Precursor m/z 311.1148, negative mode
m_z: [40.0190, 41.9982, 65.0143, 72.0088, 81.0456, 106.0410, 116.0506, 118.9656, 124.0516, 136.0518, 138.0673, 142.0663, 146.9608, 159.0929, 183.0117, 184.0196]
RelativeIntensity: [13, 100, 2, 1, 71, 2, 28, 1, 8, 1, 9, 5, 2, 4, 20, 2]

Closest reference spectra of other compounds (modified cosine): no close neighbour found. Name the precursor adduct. [M-H]-. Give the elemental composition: C16H16N4O3. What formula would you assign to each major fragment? 116.0506 C8H6N-; 81.0456 C4H5N2-; 41.9982 CNO-. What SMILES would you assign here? Cc1cc(C(=O)NC(Cc2c[nH]c3ccccc23)C(=O)O)n[nH]1. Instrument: Orbitrap ID-X. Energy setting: 60% (normalized).
